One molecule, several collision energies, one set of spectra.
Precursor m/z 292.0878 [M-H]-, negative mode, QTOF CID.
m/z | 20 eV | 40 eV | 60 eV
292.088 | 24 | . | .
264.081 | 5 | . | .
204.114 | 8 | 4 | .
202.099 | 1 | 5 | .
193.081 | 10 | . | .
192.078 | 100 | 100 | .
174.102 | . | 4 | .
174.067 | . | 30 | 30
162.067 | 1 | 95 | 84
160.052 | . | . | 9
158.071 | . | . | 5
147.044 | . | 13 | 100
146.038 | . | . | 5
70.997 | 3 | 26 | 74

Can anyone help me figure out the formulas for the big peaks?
192.078 C9H10N3O2-; 162.067 C8H8N3O-
Deduce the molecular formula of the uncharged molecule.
C12H15N5O2S
Output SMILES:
Cc1nnsc1C(=O)Nc1cc(C2CCOCC2)[nH]n1
